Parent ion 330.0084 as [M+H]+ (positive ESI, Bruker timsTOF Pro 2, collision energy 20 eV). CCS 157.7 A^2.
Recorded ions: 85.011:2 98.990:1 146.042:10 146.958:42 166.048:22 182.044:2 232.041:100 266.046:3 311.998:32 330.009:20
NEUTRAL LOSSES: H2O (water) to 311.998
FORMULA: C10H10F3NO4S2
GROUPS: carboxylic acid; sulfonamide; pyrrolidine; thiophene; trifluoromethyl
SMILES: S(=O)(=O)(c1cccs1)N1CCC(C(=O)O)(C(F)(F)F)C1
